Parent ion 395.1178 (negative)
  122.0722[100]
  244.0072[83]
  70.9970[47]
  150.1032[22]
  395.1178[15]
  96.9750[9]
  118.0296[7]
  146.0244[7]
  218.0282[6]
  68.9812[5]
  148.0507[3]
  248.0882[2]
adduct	[M-H]-
formula	C20H20N4O3S
precursor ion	C20H19N4O3S-
name	2-[2-(1,3-dioxaindan-5-yl)-1,3-thiazol-4-yl]-N-(5-cyclopropyl-1-ethyl-1H-pyrazol-3-yl)acetamide
smiles	CCn1nc(NC(=O)Cc2csc(-c3ccc4c(c3)OCO4)n2)cc1C1CC1
instrument	Bruker timsTOF Pro 2
collision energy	40 eV
ccs	210.0
